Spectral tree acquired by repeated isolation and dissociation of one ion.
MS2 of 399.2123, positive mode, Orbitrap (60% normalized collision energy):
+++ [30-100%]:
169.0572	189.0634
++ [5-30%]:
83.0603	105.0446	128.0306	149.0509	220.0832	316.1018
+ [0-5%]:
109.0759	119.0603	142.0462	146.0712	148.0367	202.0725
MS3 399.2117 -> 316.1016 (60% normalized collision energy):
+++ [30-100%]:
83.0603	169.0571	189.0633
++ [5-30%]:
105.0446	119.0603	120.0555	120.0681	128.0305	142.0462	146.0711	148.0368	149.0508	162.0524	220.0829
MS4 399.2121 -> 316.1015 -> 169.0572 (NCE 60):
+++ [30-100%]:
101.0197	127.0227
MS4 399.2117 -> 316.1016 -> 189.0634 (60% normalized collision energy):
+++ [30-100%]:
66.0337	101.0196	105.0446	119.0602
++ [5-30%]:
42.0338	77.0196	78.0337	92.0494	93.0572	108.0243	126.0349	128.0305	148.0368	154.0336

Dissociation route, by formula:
C18H26F3N6O+ -(C3H14FN)-> C15H12F2N5O+ -(C7H5N3O)-> C8H7F2N2+
1. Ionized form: [M+H]+
2. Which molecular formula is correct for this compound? C18H25F3N6O
3. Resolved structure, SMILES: c1nn(C)cc1C1CC(C(F)(F)F)n2nc(C(=O)N(CCC)CCC)cc2N1
